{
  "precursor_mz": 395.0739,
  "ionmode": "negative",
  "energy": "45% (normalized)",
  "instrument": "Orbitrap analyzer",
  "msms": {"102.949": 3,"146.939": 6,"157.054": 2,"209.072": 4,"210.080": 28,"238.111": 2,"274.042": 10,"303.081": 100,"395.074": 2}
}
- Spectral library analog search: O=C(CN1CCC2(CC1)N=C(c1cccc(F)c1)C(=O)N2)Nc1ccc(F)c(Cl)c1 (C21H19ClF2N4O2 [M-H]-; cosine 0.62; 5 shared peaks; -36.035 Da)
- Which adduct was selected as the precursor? [M-H]-
- State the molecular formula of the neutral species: C17H20N2O5S2
- Sum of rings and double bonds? 9
- Annotation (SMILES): CCOc1ccc(S(=O)(=O)Nc2cccc(N3CCCS3(=O)=O)c2)cc1
